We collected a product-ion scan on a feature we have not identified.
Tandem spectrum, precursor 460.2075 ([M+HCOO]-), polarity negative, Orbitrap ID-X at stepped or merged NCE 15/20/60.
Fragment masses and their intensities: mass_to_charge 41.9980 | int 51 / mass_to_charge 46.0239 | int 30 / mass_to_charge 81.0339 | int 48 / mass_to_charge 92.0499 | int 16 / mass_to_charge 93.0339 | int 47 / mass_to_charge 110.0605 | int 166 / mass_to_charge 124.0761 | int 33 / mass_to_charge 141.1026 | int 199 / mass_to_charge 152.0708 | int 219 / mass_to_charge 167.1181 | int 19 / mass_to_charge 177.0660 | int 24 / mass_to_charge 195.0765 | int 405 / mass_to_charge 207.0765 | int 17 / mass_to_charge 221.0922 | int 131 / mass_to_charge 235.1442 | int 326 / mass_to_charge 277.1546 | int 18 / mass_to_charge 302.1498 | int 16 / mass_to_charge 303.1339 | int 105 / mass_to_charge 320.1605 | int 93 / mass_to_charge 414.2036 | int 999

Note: [M+HCOO]- assumed; M = 460.2075 - 44.9982 = 415.2093 Da.
formula_candidates=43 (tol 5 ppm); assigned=C22H29N3O5; error=-3.4 ppm; rdbe=10
Observed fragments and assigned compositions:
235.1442 C13H19N2O2-, loss of C10H11NO5
195.0765 C9H11N2O3-, loss of C14H19NO4
152.0708 C8H10NO2-, loss of C15H20N2O5
141.1026 C7H13N2O-, loss of C16H17NO6
110.0605 C6H8NO-, loss of C17H22N2O6
Rough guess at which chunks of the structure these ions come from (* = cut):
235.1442 *N1CCC(CC(=O)NCc2ccc(C)o2)CC1
195.0765 *N(*)C(=O)c1[nH]c(C)c(C(=O)OC)c1C
141.1026 *NC(=O)CC1CCN(*)CC1
110.0605 *NCc1ccc(C)o1
The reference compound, COC(=O)c1c(C)[nH]c(C(=O)N2CCC(CC(=O)NCc3ccc(C)o3)CC2)c1C, has the formula C22H29N3O5.
